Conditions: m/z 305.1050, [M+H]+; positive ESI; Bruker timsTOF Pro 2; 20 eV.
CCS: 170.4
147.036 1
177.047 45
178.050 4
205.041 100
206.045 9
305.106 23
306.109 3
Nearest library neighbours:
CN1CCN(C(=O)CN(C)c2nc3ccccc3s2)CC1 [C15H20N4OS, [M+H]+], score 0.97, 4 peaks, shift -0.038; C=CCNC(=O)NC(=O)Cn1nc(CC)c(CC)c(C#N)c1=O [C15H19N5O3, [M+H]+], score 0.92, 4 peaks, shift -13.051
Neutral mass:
304.0972
Possible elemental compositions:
C14H13FN4O3 (+1.8 ppm), C14H22ClO3P (-5.9 ppm), C9H22ClN2O5P (+7.4 ppm), C9H19F3N4S2 (-8.5 ppm); 54 CHNOPSFCl formulas within 10 ppm
Write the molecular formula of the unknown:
C14H13FN4O3
Single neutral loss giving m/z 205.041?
C4H8N2O
Which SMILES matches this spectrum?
O=C1CN(C(=O)Cn2cnc3c(F)cccc3c2=O)CCN1
